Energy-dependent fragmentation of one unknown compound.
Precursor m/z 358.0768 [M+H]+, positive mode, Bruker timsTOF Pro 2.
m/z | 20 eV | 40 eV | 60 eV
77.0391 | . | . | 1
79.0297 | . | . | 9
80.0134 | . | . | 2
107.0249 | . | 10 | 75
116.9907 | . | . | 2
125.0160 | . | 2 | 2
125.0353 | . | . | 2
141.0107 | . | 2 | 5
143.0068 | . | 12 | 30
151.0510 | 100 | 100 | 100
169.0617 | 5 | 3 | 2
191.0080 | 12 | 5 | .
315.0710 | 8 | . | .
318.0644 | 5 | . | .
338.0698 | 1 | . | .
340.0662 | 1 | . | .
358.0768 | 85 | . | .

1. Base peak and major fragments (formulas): 191.0080 C8H6ClF2O+
2. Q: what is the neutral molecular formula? C15H14ClF2N3O3
3. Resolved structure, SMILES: C(NC(=O)c1cn2c(n1)COCC2)c1cc(Cl)ccc1OC(F)F
